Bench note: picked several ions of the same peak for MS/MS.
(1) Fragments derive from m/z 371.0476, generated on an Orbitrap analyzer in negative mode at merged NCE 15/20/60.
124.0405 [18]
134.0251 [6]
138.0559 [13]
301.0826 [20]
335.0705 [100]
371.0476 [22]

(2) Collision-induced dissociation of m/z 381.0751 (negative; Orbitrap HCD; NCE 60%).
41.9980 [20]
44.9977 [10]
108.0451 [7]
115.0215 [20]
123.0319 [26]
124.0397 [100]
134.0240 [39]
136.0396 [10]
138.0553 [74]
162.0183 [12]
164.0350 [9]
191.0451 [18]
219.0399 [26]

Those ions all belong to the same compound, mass 336.0782 from 371.0476 as [M+Cl]-; 336.0769 from 381.0751 as [M+HCOO]-.
Formula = C15H16N2O5S
Fragments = from the [M+Cl]- precursor, 335.0705 C15H15N2O5S-; 301.0826 C15H13N2O5-; 138.0559 C7H8NO2-; 134.0251 C7H4NO2-; 124.0405 C6H6NO2-
Smiles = O1COc2ccc(NC(=O)CN3C(=O)C(C)SC(C)C3=O)cc21
